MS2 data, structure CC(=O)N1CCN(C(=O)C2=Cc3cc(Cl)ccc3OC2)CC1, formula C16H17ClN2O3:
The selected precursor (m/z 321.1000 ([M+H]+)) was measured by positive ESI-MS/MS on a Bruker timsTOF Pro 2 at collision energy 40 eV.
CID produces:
over 30%: 165.011 [C9H6ClO+], 193.006 [C10H6ClO2+], 149.016 [C9H6Cl+]. 5 to 30%: 137.016 [C8H6Cl+], 102.047 [C8H6+]. up to 5%: 101.039 [C8H5+], 114.047 [C9H6+].
Ion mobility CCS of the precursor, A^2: 179.8
